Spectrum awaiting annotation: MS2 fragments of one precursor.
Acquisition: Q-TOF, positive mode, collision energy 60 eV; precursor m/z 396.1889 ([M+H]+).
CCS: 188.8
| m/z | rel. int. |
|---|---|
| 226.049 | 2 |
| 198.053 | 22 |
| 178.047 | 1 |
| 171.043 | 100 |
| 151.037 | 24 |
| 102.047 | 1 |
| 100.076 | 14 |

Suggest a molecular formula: C20H24F3N3O2. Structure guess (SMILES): FC(F)(F)c1ccc(-c2nc(CN3CCC(CN4CCOCC4)C3)co2)cc1. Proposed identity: 4-{[1-({2-[4-(trifluoromethyl)phenyl]-1,3-oxazol-4-yl}methyl)pyrrolidin-3-yl]methyl}morpholine.
